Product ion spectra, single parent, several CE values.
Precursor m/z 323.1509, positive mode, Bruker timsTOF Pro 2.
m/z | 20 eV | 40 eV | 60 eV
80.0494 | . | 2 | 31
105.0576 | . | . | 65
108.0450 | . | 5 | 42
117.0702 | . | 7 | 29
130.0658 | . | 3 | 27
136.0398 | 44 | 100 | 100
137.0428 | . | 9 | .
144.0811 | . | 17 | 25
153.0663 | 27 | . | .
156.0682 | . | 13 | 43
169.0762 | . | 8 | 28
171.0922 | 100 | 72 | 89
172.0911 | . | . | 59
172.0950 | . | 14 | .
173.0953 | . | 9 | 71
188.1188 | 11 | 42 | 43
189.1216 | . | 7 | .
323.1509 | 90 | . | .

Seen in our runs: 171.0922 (C11H11N2+) tops the low-energy scan, 136.0398 (C7H6NO2+) tops the high-energy scan.
Q: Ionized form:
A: [M+H]+
Q: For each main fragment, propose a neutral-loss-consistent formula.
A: 188.1188 C11H14N3+; 171.0922 C11H11N2+; 169.0762 C11H9N2+; 156.0682 C10H8N2+; 153.0663 C7H9N2O2+; 136.0398 C7H6NO2+; 130.0658 C9H8N+; 108.0450 C6H6NO+
Q: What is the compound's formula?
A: C18H18N4O2
Q: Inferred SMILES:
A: Cc1ccc(C(=O)NC(C)c2cccc(-n3ccnc3)c2)c(=O)[nH]1
